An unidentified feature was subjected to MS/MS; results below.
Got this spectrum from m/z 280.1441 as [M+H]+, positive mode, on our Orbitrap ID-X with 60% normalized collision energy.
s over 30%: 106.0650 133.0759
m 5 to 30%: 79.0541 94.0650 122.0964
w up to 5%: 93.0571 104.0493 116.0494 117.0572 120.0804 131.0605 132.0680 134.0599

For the [M+H]+ case the neutral comes to 280.1441 - 1.0073 = 279.1368 Da.
Exam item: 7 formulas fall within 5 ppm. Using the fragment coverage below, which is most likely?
C7H15F2N9O +0.2 ppm, 99%
C17H17N3O -1.2 ppm, 100%
C9H19ClFN7 -2.2 ppm, 13%
C12H17F4N3 +3.5 ppm, 58%
C10H14FN9 +4.3 ppm, 99%
No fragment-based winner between C17H17N3O and C10H14FN9; C17H17N3O is assigned (-1.2 ppm, RDBE 11).
So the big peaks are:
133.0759 C8H9N2+, loss of C9H9NO
132.0680 C8H8N2+, loss of C9H10NO
122.0964 C8H12N+, loss of C9H6N2O
116.0494 C8H6N+, loss of C9H12N2O
106.0650 C7H8N+, loss of C10H10N2O
94.0650 C6H8N+, loss of C11H10N2O
79.0541 C6H7+, loss of C11H11N3O
Explained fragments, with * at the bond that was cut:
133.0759 *Nc1c[nH]c2ccccc12
132.0680 *Nc1c[nH]c2ccccc12
122.0964 *Nc1ccc(CC)cc1
116.0494 *c1c[nH]c2ccccc12
Our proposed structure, CCc1ccc(NC(=O)Nc2c[nH]c3ccccc23)cc1, matches the formula C17H17N3O.
